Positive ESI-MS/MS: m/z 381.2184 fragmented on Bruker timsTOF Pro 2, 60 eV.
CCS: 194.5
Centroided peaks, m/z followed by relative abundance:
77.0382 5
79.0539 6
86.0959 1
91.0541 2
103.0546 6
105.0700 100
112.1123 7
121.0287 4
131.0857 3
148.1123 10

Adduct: [M+H]+
Formula: C23H28N2O3
Smiles: CC(Oc1ccccc1C(=O)N1CCCCC1)C(=O)NCCc1ccccc1
